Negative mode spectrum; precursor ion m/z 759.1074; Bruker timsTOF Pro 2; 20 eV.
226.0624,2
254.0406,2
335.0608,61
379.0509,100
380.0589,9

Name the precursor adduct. [2M-H]-. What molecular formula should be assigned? C18H12N4O4S. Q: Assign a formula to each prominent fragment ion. 379.0509 C18H11N4O4S-; 335.0608 C17H11N4O2S-. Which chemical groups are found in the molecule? carboxylic acid, lactam, benzene ring, thiophene. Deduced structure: O=C1CCC2(C(=O)O)N1c1ccccc1-c1nc(=O)c(-c3cccs3)nn12.
